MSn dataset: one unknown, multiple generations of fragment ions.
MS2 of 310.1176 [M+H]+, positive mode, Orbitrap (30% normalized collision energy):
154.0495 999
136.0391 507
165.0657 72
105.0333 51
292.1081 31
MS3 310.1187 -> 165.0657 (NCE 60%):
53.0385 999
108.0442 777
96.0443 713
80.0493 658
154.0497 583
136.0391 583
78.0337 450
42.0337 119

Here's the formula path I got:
C17H16N3O3+ -(C9H7NO)-> C8H9N2O2+
- Which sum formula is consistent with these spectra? C17H15N3O3
- Structure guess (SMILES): Cn1cccc(C(=O)NCc2cc(-c3ccccc3)on2)c1=O
